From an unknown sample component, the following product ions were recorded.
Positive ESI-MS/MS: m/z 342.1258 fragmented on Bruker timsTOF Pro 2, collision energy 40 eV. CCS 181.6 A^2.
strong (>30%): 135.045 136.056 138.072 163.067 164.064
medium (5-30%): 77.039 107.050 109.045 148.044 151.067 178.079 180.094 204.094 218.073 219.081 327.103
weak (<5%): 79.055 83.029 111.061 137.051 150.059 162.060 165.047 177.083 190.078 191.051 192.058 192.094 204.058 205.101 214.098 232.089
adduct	[M+H]+
formula	C18H16FN3O3
smiles	Cc1cc(NCc2noc(C3COc4ccccc4O3)n2)ccc1F
